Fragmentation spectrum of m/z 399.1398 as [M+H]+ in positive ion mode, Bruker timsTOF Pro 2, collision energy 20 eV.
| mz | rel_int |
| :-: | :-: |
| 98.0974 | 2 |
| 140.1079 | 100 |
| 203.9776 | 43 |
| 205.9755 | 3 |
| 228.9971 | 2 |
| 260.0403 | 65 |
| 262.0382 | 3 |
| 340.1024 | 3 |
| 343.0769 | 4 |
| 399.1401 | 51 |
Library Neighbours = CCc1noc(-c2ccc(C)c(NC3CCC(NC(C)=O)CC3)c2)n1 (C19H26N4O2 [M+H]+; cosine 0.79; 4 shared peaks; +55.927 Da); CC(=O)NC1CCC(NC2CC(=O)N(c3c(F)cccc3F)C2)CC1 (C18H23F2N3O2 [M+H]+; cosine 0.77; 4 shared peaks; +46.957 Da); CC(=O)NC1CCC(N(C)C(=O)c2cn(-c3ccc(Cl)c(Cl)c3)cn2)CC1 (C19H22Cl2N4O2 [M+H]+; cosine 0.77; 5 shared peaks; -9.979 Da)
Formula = C17H27BrN4O2
Fragments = 343.0769 C13H20BrN4O2+, 260.0403 C9H15BrN3O+, 203.9776 C5H7BrN3O+, 140.1079 C8H14NO+
Neutral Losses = C4H8 (butene) to 343.0769
Smiles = CC(=O)NC1CCC(N(C)C(=O)c2nn(C(C)(C)C)cc2Br)CC1
